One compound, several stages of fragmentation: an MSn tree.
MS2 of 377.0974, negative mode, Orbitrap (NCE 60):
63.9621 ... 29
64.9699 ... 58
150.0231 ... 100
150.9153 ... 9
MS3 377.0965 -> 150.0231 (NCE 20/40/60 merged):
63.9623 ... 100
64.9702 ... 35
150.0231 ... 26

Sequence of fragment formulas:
C18H18FN2O4S- -(C14H10FNO)-> C4H8NO3S-
Question: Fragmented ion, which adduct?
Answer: [M-H]-
Question: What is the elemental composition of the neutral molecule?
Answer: C18H19FN2O4S
Question: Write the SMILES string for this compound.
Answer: Cc1cc(NC(=O)c2cccc(S(=O)(=O)NC3CCOC3)c2)ccc1F
